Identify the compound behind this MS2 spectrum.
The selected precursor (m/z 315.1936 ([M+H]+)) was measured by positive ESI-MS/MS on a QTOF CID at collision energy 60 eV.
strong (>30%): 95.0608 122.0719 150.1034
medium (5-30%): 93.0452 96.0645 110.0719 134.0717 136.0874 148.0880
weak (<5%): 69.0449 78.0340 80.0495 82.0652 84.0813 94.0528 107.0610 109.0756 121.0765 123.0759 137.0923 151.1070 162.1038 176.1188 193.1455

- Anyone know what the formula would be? C16H22N6O
- What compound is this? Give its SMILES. Cc1ccc(N2CCCN(C(=O)C(C)n3cccn3)CC2)nn1
